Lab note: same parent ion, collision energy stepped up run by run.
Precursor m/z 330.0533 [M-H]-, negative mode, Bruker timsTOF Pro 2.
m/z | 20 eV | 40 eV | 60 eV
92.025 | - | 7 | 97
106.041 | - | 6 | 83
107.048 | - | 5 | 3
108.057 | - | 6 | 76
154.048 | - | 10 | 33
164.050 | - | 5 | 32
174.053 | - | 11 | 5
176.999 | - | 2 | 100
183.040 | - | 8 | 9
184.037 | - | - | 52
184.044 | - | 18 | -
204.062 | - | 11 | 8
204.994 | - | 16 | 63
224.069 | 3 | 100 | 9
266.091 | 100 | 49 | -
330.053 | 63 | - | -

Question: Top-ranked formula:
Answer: C13H12F3N3O2S
Question: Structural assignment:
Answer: Cc1ccnc(NS(=O)(=O)c2ccc(C(F)(F)F)cc2C)n1
Question: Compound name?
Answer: 2-methyl-N-(4-methylpyrimidin-2-yl)-4-(trifluoromethyl)benzene-1-sulfonamide
